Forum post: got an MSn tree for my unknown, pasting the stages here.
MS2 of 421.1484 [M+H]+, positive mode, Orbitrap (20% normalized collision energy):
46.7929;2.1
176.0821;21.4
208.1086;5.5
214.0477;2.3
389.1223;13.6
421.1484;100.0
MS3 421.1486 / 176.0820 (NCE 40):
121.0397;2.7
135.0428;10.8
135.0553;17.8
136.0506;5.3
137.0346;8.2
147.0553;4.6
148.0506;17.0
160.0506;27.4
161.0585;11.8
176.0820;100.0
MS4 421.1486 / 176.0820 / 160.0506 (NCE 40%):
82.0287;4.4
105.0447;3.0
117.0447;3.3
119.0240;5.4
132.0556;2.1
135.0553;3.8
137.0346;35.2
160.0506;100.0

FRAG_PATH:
C20H20F3N4O3+, minus C11H10F3NO2 gives C9H10N3O+, minus CH4 gives C8H6N3O+
Composition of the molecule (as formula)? C20H19F3N4O3. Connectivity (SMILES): COCCN(C)c1ccc(NC(=O)c2nc(-c3ccccc3)oc2C(F)(F)F)cn1. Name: DGAT1-IN-3.
